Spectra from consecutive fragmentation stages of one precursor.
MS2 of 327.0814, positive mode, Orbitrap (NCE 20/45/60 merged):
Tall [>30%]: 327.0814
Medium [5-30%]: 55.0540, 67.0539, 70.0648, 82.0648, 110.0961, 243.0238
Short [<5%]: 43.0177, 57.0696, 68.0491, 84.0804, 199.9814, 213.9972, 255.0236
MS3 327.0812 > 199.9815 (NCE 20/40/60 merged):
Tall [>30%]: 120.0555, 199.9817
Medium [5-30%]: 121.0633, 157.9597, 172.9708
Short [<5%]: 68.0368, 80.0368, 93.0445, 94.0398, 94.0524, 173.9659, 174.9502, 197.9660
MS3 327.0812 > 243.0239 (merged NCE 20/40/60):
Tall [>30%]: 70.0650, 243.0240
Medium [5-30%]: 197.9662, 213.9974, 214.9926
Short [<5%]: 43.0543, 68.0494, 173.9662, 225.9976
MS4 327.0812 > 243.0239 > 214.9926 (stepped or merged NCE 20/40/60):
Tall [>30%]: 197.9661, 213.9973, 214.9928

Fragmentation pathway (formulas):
C13H20BrN4O+ -(C7H13NO)-> C6H7BrN3+
C13H20BrN4O+ -(C5H8O)-> C8H12BrN4+ -(C2H4)-> C6H8BrN4+
1. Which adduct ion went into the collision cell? [M+H]+
2. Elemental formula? C13H19BrN4O
3. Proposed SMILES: Brc1cnc(NC2CCN(C3CCOCC3)C2)nc1
